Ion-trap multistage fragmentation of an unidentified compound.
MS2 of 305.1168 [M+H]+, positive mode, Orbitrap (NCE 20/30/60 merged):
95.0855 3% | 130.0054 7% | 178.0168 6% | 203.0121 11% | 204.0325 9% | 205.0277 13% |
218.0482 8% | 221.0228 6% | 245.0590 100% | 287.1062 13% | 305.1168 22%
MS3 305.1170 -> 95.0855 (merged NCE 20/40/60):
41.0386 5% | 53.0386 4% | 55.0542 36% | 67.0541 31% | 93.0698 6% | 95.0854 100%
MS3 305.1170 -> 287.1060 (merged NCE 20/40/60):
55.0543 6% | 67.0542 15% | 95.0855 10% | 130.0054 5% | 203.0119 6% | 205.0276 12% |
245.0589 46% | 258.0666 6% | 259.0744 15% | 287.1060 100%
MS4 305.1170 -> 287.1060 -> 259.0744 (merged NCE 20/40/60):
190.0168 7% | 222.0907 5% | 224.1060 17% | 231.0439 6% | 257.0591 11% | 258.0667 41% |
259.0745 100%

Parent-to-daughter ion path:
C15H18ClN4O+ -(C8H7ClN4O)-> C7H11+
C15H18ClN4O+ -(H2O)-> C15H16ClN4+ -(C2H4)-> C13H12ClN4+
Formula	C15H17ClN4O
Smiles	CC(O)CC1CCCN1c1nc2cc(Cl)ccn2c1C#N
